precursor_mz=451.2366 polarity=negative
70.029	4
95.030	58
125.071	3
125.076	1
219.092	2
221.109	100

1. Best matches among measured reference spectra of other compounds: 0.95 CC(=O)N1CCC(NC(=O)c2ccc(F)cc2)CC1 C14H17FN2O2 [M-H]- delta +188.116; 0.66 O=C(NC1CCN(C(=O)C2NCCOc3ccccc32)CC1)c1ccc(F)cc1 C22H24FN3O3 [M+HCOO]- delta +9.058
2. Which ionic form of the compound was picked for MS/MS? [M+HCOO]-
3. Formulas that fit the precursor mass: C21H31FN4O3 (+0.9 ppm), C19H33F3N4S (+1.5 ppm), C21H34ClF3N2 (+5.3 ppm); 55 CHNOPSFCl formulas within 10 ppm
4. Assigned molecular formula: C21H31FN4O3
5. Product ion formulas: 221.109 C12H14FN2O-, 125.071 C6H9N2O-, 95.030 C6H4F-, 70.029 C3H4NO-
6. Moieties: amide; tertiary amine; urea; benzene ring; piperidine; morpholine; aryl fluoride
7. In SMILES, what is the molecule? C1CN(C(=O)NCC(C)(C)N2CCOCC2)CCC1NC(=O)c1ccc(F)cc1
8. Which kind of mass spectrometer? Bruker timsTOF Pro 2
9. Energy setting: 60 eV
10. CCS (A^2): 210.7
